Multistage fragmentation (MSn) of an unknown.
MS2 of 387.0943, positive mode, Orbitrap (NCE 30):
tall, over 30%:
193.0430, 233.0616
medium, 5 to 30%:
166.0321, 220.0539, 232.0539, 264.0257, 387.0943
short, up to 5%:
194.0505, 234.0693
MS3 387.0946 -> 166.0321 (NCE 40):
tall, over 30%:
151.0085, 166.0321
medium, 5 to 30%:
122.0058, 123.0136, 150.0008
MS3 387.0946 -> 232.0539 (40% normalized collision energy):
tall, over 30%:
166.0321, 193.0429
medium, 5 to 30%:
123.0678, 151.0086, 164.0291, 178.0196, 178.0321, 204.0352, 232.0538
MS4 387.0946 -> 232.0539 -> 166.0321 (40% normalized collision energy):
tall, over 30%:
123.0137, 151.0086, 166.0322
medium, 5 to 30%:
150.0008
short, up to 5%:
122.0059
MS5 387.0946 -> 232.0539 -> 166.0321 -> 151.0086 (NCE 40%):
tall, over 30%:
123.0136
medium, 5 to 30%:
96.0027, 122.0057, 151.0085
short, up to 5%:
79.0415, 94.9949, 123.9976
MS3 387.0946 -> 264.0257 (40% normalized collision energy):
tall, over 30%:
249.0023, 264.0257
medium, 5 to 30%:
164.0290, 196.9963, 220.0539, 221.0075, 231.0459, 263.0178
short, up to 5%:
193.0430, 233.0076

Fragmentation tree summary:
C18H19N4O2S2+ -(C10H11N3OS)-> C8H8NOS+
C18H19N4O2S2+ -(C7H9NOS)-> C11H10N3OS+ -(C3H2N2)-> C8H8NOS+ -(CH3)-> C7H5NOS+
C18H19N4O2S2+ -(C7H9NO)-> C11H10N3OS2+
In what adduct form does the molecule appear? [M+H]+
Which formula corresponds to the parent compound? C18H18N4O2S2
Identify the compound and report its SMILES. COc1ccc2c(c1)SCC(NNC1=Nc3ccc(OC)cc3SC1)=N2
